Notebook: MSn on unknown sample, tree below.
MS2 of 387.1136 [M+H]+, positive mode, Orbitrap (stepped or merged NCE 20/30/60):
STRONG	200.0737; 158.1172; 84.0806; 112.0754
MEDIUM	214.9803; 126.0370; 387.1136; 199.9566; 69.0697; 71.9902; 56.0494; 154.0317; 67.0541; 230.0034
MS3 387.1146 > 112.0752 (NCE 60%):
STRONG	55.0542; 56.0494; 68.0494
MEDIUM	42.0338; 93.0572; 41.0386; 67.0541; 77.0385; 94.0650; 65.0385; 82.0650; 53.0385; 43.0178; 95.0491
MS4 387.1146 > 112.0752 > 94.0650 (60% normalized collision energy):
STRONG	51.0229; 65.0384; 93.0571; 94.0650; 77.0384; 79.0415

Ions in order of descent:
C17H24ClN2O4S+ -(C11H14ClNO3S)-> C6H10NO+ -(H2O)-> C6H8N+
What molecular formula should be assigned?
C17H23ClN2O4S
Annotation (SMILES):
CCOC(=O)C1CCN(C(=S)Nc2cc(OC)c(Cl)cc2OC)CC1
Identify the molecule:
ethyl 1-[(4-chloro-2,5-dimethoxyphenyl)carbamothioyl]piperidine-4-carboxylate
